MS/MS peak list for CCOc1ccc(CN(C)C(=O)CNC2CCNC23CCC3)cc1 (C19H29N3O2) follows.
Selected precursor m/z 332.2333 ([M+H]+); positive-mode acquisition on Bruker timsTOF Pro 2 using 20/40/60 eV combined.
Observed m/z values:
above 30% of base peak: 110.097 / 107.050 / 135.081 / 332.234
5-30%: 82.065 / 77.039 / 81.070
below 5%: 139.123 / 95.061 / 79.054 / 108.081 / 96.081
Collision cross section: 184.6
